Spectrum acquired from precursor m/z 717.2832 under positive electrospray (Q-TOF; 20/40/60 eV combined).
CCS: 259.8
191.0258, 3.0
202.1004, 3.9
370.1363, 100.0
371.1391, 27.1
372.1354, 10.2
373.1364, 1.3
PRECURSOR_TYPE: [2M+Na]+. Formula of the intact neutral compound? C18H22FN3OS. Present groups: urea, benzene ring, thiazole, aryl fluoride. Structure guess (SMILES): n1ccsc1C(CC)NC(=O)N(Cc1ccccc1F)C1CCC1.
